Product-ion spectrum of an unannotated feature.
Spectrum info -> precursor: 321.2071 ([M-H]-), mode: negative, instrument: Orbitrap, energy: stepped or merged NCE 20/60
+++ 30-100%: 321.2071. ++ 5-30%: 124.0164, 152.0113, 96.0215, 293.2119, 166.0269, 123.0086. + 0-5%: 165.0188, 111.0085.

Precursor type [M-H]-; M(neutral) = 321.2071 + 1.0073 = 322.2144 Da.
5 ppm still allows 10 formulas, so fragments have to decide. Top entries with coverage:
C19H30O4 -0.1 ppm, 100%
C17H32F2OS +0.6 ppm, 84%
C12H30N6O2S -2.2 ppm, 28%
C12H27FN6O3 +4.7 ppm, 45%
Assigning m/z 96.0215 as C5H4O2- works for C19H30O4; the same peak has no subformula in C17H32F2OS.
Best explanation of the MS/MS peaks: C19H30O4 (-0.1 ppm, RDBE 5).
Fragment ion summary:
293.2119 C18H29O3-, loss of carbon monoxide (CO)
166.0269 C8H6O4-, loss of C11H23
152.0113 C7H4O4-, loss of C12H25
124.0164 C6H4O3-, loss of C13H25O
96.0215 C5H4O2-, loss of C14H25O2
Observed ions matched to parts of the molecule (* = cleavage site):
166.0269 *CCC1=C(O)C(=O)C=C(O)C1=O
152.0113 *CC1=C(O)C(=O)C=C(O)C1=O
Top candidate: Rapanone, C19H30O4, SMILES CCCCCCCCCCCCCC1=C(O)C(=O)C=C(O)C1=O
